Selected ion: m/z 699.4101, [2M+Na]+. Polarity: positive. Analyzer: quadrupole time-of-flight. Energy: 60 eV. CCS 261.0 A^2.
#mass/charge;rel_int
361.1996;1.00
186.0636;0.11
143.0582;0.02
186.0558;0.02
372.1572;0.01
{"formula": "C20H26N4O", "fragments": "361.1996 C20H26N4NaO+; 186.0636 C8H9N3NaO+", "smiles": "CC1(c2ccccc2)CCCN(C(=O)NC2CCCc3cn[nH]c32)C1"}
